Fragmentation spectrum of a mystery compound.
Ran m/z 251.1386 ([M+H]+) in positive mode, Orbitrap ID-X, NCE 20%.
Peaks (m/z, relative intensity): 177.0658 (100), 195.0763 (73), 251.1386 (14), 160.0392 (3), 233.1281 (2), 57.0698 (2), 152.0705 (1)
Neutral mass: 250.1317
Write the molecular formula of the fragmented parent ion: C13H19N2O3+
Interpreted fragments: 195.0763 C9H11N2O3+, 177.0658 C9H9N2O2+, 160.0392 C9H6NO2+
m/z 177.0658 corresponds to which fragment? C9H9N2O2+
Losses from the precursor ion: C4H8 (butene) to 195.0763
What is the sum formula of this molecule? C13H18N2O3
How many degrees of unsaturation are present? 6
What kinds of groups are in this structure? carboxylic acid, urea, benzene ring
Any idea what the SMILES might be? Cc1ccc(C(=O)O)cc1NC(=O)NC(C)(C)C
Which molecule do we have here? 3-[(tert-butylcarbamoyl)amino]-4-methylbenzoic acid
